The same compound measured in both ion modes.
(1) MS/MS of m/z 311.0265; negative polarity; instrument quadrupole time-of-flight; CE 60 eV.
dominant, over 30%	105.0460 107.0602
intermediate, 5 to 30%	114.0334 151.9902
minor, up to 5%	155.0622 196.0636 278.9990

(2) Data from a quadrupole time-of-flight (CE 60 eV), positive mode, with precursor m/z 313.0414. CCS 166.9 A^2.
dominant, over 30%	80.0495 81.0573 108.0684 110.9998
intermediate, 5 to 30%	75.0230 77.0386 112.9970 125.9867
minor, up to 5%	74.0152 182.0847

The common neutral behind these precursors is 312.0338 from 311.0265 as [M-H]-; 312.0341 from 313.0414 as [M+H]+.
- Provide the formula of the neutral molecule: C13H13ClN2O3S
- Major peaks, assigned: from the [M+H]+ precursor, 110.9998 C6H4Cl+, 108.0684 C6H8N2+, 80.0495 C5H6N+, 77.0386 C6H5+, 75.0230 C6H3+
- Exam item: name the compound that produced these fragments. 5-chloro-2-methoxy-N-(4-methylpyridin-2-yl)benzene-1-sulfonamide
- Elucidated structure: COc1ccc(Cl)cc1S(=O)(=O)Nc1cc(C)ccn1
